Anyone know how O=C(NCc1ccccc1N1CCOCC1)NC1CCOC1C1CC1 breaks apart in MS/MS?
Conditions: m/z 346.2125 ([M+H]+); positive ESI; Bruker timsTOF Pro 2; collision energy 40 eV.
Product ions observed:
118.065=5(C8H8N+) 120.081=4(C8H10N+) 131.074=2(C9H9N+) 132.081=2(C9H10N+) 133.089=3(C9H11N+) 134.097=2(C9H12N+) 146.097=18(C10H12N+) 148.113=16(C10H14N+) 164.108=11(C10H14NO+) 176.108=100(C11H14NO+) 219.113=4(C12H15N2O2+)
